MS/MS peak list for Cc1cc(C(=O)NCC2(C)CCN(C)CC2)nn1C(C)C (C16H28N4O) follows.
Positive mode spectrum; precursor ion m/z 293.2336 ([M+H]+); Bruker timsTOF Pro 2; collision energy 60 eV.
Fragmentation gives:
82.066 4 C5H8N+
83.074 3 C5H9N+
96.082 5 C6H10N+
98.097 8 C6H12N+
109.040 100 C5H5N2O+
124.113 2 C8H14N+
126.128 29 C8H16N+
151.087 4 C8H11N2O+
CCS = 175.5
